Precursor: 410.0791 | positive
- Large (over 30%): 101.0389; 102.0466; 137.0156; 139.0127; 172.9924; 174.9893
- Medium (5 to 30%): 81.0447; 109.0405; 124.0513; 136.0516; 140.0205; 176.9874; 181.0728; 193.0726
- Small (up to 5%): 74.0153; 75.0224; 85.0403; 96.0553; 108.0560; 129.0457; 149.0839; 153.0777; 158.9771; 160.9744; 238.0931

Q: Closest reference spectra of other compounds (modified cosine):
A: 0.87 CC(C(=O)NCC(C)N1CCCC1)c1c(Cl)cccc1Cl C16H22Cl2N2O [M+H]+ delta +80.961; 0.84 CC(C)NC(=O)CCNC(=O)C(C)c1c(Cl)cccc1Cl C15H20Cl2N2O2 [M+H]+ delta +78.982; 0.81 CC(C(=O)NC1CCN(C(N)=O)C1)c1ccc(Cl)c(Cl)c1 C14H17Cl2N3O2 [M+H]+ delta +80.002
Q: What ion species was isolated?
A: [M+H]+
Q: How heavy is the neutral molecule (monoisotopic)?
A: 409.0708
Q: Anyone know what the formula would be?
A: C17H17Cl2N5O3
Q: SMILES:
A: CC(NC(=O)Cn1cnc2c1c(=O)n(C)c(=O)n2C)c1ccc(Cl)cc1Cl
Q: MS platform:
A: Bruker timsTOF Pro 2
Q: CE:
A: 60 eV
Q: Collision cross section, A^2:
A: 192.6
